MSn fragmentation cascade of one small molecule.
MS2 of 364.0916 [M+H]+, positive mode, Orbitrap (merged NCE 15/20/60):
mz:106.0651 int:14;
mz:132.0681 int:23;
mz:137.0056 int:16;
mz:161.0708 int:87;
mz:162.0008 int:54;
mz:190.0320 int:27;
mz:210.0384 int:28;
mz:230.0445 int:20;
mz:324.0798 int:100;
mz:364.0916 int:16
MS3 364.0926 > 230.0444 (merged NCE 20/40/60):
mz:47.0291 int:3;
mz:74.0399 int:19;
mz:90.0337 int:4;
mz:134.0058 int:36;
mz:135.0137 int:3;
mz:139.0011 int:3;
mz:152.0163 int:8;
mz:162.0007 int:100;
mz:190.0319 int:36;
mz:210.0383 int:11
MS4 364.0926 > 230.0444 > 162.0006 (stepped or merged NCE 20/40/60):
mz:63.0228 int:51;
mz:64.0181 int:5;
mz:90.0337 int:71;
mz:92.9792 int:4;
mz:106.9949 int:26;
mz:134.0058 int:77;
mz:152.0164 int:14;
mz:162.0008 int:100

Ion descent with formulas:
C17H16F2N3O2S+ -(C7H6N2O)-> C10H10F2NOS+ -(C2H6F2)-> C8H4NOS+
FORMULA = C17H15F2N3O2S
SMILES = O=C(NCCn1cc(-c2ccoc2)cn1)c1ccccc1SC(F)F
